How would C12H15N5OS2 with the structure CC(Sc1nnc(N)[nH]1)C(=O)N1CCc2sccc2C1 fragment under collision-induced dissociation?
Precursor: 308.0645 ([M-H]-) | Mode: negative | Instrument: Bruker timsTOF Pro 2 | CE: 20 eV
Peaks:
- strong [above 30% of base peak]: 114.000 [C4H4NOS-] 169.019 [C5H5N4OS-] 308.065 [C12H14N5OS2-]
- medium [5-30%]: 115.008 [C2H3N4S-] 141.023 [C4H5N4S-]
- weak [below 5%]: 109.053 123.030 126.997 224.022 [C10H10NOS2-]
